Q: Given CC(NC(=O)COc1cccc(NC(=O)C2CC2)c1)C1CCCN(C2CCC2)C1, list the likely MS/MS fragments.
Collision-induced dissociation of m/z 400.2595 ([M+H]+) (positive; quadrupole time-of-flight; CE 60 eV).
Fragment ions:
m/z;rel_int;ion
84.081;22;C5H10N+
96.082;20;C6H10N+
98.097;100;C6H12N+
110.061;14;C6H8NO+
110.097;59;C7H12N+
112.113;41;C7H14N+
122.061;37;C7H8NO+
124.113;15;C8H14N+
134.061;28;C8H8NO+
138.129;19;C9H16N+
166.160;15;C11H20N+
178.087;13;C10H12NO2+
Collision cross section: 190.3
